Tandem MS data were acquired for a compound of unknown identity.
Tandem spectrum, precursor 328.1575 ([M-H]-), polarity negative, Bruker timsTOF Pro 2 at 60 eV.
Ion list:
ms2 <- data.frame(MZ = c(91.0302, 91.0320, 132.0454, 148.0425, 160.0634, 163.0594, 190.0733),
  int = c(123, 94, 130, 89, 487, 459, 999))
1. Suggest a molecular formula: C17H20FN5O
2. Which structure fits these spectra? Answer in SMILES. COCc1cc(NCC(C)(C)c2ccc(F)cc2)n2ncnc2n1
